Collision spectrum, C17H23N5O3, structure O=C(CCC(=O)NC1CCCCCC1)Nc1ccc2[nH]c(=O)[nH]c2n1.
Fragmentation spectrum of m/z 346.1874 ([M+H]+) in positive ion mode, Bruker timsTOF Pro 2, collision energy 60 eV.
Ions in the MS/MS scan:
Big peaks (over 30%): 72.0448 [C3H6NO+] 100.0400 [C4H6NO2+] 134.0356 [C6H4N3O+] 187.0623 [C9H7N4O+]
Mid-size peaks (5 to 30%): 82.0286 [C4H4NO+] 107.0249 [C5H3N2O+] 123.0672 [C5H7N4+] 151.0624 [C6H7N4O+]
